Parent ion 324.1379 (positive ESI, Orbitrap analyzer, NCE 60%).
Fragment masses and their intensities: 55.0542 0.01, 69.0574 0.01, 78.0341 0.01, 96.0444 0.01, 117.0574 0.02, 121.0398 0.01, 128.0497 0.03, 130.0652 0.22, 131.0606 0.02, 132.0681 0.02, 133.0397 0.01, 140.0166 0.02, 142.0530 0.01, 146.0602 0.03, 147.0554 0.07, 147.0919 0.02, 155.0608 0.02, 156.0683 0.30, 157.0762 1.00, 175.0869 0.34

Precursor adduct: [M+H]+. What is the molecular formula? C15H21N3O3S. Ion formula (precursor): C15H22N3O3S+. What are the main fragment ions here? 175.0869 C10H11N2O+; 157.0762 C10H9N2+; 130.0652 C9H8N+. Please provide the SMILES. CS(=O)(=O)C1CCN(C(=O)c2cccnc2N2CCCC2)C1.
